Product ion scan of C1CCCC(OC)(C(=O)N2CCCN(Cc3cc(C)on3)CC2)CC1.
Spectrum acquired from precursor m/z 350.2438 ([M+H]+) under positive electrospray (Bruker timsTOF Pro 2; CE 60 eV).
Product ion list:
abundant (30-100%) at m/z 95.087 [C7H11+], 127.113 [C8H15O+].
less abundant (5-30%) at m/z 93.071 [C7H9+], 113.108 [C6H13N2+].
low abundance (0-5%) at m/z 67.055 [C5H7+], 77.039, 123.081 [C8H11O+].
